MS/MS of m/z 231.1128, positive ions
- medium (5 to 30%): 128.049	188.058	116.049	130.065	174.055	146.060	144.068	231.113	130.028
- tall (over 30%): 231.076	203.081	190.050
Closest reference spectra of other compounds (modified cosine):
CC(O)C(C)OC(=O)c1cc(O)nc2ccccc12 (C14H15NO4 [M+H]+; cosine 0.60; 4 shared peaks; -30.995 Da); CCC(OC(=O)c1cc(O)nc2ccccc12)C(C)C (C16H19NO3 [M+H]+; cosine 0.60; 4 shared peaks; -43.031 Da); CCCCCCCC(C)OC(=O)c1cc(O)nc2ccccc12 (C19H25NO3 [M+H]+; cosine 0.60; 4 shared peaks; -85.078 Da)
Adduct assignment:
[M+H-H2O]+
Candidate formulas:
C13H16N2O3 (0.0 ppm), C8H17ClN6O (+3.4 ppm), C10H17FN2O4 (-4.6 ppm); 5 CHNOPSFCl formulas within 5 ppm
Give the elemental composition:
C13H16N2O3
Top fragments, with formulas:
203.081 C11H11N2O2+, 188.058 C10H8N2O2+, 174.055 C10H8NO2+, 146.060 C9H8NO+, 144.068 C9H8N2+, 130.065 C9H8N+, 128.049 C9H6N+, 116.049 C8H6N+
Which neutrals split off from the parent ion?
C2H4 (ethylene) to 203.081
Functional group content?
carboxylic acid; amide; tertiary amine; benzene ring; piperazine
Translate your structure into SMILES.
CN1CCN(C(=O)c2ccccc2C(=O)O)CC1
MS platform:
Orbitrap ID-X
Collision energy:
NCE 20/30/60 merged
